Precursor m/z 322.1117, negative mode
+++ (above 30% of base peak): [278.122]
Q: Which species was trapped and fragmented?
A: [M-H]-
Q: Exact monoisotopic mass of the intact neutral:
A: 323.1191
Q: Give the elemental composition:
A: C16H21NO4S
Q: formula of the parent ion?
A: C16H20NO4S-
Q: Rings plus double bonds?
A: 7
Q: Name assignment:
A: 5-[4-(cyclopentyloxy)piperidine-1-carbonyl]thiophene-2-carboxylic acid
Q: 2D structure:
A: O=C(O)c1ccc(C(=O)N2CCC(OC3CCCC3)CC2)s1
Q: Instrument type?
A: Bruker timsTOF Pro 2
Q: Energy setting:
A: 20 eV
Q: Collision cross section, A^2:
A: 202.2
